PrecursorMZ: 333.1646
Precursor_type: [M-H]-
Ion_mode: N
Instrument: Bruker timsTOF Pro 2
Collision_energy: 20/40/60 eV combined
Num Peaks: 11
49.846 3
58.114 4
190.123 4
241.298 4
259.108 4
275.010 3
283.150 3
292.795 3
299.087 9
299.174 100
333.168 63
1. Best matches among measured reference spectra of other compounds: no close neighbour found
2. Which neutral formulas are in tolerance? C26H22 (-0.8 ppm), C18H26N2O2S (+1.1 ppm), C10H25ClF2N6O2 (+6.9 ppm); 39 CHNOPSFCl formulas within 10 ppm
3. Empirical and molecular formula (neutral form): C18H26N2O2S
4. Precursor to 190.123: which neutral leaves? C6H9NOS
5. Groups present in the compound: amide; thioether; benzene ring
6. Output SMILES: Cc1cccc(C2(CNC(=O)CSCC(N)=O)CCCCC2)c1
